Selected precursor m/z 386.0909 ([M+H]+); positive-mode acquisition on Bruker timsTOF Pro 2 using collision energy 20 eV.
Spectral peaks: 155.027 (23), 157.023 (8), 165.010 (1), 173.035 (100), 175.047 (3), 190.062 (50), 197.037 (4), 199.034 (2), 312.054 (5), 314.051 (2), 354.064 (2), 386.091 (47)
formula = C19H16ClN3O4
smiles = COC(=O)CC(NC(=O)c1cnc2ccccn2c1=O)c1ccc(Cl)cc1
name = methyl 3-(4-chlorophenyl)-3-({4-oxo-4H-pyrido[1,2-a]pyrimidin-3-yl}formamido)propanoate
